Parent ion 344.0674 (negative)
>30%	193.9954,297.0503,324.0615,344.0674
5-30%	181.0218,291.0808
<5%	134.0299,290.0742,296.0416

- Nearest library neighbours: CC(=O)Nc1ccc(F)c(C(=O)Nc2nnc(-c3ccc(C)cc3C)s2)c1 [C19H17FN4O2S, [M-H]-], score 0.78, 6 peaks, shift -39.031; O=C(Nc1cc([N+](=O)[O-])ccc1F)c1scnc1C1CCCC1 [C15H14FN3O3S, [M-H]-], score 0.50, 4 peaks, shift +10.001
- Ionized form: [M-H]-
- What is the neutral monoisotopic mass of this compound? 345.0747
- Formula: C17H13F2N3OS
- Output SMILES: Cc1ccc(-c2nnc(NC(=O)c3ccc(F)cc3F)s2)c(C)c1
- Instrument: Bruker timsTOF Pro 2
- CE: 20 eV
- CCS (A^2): 182.8
